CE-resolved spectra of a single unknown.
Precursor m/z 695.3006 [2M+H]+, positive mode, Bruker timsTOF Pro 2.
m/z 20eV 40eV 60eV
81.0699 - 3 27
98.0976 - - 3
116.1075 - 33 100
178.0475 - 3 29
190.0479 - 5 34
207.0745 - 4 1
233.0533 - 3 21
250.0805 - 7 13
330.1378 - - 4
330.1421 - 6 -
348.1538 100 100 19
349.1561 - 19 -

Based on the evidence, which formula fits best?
C15H20F3N3O3
Structure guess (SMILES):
O=C(NCc1ccc(OCC(F)(F)F)nc1)NC1CCC(CO)C1
